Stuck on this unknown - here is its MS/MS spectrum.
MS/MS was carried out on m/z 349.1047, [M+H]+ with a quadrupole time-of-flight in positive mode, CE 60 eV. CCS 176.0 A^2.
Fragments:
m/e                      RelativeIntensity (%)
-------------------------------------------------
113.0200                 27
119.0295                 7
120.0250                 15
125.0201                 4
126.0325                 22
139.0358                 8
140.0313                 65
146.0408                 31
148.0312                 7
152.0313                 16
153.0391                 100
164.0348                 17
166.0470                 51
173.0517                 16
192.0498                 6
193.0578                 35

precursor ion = C15H15F2N6S+
formula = C15H14F2N6S
rdbe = 11
groups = aniline nitrogen; thioether; benzene ring; pyrazole; aryl fluoride
smiles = C=CCn1c(N)nnc1SCc1ccn(-c2ccc(F)cc2F)n1
